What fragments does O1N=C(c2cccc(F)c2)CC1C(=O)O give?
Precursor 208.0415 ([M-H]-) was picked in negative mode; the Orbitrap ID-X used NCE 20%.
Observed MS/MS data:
dominant	41.003, 43.018
intermediate	164.051
